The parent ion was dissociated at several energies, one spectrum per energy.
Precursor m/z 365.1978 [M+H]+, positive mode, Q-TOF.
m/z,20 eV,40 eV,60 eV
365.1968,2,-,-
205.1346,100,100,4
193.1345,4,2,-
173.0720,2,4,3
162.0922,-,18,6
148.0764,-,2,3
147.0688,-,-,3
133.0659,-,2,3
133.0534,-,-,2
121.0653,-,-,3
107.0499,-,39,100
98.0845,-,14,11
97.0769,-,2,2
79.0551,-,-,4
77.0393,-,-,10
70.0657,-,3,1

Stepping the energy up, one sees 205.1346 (C12H17N2O+) lose its lead to 107.0499 (C7H7O+).
{"formula": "C21H24N4O2", "smiles": "O=c1[nH]c(CCN2CCN(Cc3cccc(O)c3)CC2)nc2ccccc12"}
